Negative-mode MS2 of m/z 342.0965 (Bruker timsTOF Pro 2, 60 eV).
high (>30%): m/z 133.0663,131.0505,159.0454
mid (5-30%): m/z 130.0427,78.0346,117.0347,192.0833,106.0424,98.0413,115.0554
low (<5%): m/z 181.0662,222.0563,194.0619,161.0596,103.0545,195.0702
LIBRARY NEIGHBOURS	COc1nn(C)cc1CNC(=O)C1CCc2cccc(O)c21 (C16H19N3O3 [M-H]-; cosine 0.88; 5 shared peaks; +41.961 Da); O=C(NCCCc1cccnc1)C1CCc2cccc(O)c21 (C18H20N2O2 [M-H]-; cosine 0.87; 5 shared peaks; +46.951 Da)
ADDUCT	[M-H]-
FORMULA	C16H16F3NO4
PRECURSOR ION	C16H15F3NO4-
SMILES	O=C(C1CCOc2ccccc21)N1CCC(C(=O)O)(C(F)(F)F)C1
NAME	1-(3,4-dihydro-2H-1-benzopyran-4-carbonyl)-3-(trifluoromethyl)pyrrolidine-3-carboxylic acid
